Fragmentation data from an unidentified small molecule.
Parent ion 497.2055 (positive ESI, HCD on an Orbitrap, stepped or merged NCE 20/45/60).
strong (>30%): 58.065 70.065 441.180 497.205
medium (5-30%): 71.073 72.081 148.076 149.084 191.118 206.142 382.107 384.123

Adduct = [M+H]+
Formula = C25H29ClN6O3
Groups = amide, methoxy, tertiary amine, aniline nitrogen, benzene ring, piperazine, pyrimidine
Smiles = CCC(=O)Nc1cccc(Oc2nc(Nc3ccc(N4CCN(C)CC4)cc3OC)ncc2Cl)c1
